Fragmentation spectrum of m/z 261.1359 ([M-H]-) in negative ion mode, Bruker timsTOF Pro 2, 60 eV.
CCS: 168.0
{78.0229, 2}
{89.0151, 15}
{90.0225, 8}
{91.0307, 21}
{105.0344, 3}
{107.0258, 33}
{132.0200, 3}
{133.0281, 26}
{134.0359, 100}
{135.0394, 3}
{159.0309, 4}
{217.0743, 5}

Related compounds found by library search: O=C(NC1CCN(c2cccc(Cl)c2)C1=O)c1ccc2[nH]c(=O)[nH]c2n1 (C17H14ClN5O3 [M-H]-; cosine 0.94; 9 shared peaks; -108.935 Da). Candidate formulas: C13H18N4O2 (+0.8 ppm), C13H26OS2 (+2.6 ppm), C10H19FN4O3 (-3.6 ppm), C8H19ClN8 (+4.0 ppm), C12H22O6 (+5.9 ppm); 8 CHNOPSFCl formulas within 10 ppm. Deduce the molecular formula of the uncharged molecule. C13H18N4O2. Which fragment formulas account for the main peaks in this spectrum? 217.0743 C10H9N4O2-, 159.0309 C7H3N4O-, 134.0359 C6H4N3O-. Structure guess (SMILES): CCC(C)(CC)NC(=O)c1ccc2[nH]c(=O)[nH]c2n1.
